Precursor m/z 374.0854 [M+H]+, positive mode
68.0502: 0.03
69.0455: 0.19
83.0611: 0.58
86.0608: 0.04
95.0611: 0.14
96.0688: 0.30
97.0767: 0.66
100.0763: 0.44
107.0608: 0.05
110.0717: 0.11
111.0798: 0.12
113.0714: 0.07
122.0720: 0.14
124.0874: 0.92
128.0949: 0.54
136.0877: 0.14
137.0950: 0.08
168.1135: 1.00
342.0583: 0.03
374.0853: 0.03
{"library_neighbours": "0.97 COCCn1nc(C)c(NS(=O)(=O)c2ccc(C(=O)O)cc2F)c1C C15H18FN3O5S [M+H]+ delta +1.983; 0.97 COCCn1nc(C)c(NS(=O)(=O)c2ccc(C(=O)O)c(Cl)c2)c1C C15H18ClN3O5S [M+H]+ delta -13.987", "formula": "C14H19N3O5S2", "rdbe": "7", "groups": "carboxylic acid; methoxy; sulfonamide; thiophene; pyrazole", "smiles": "COCCn1nc(C)c(NS(=O)(=O)c2cc(C)c(C(=O)O)s2)c1C", "instrument": "Bruker timsTOF Pro 2", "collision_energy": "40 eV"}
